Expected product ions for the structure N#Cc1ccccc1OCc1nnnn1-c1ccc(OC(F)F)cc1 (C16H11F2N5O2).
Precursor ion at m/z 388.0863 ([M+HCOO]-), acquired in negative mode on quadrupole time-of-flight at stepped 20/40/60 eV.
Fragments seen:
Strong (above 30% of base peak): [115.0317 / 118.0303 [C7H4NO-] / 183.0371]
Medium (5-30%): [118.0275 / 118.0350 / 145.0389]
Ion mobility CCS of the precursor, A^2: 175.2
